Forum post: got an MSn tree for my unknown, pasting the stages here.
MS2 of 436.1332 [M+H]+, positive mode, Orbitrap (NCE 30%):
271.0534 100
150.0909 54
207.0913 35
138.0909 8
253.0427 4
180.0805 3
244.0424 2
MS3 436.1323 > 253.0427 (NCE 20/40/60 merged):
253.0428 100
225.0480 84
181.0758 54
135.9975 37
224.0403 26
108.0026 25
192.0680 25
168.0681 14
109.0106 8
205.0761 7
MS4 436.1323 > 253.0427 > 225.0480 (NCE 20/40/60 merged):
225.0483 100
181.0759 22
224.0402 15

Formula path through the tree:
C23H22N3O4S+ -(C9H13NO3)-> C14H9N2OS+ -(CO)-> C13H9N2S+
Identify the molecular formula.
C23H21N3O4S
Best-matching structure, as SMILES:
COc1ccc(C)cc1NC(=O)CN1N=C(c2ccccc2)c2ccccc2S1(=O)=O
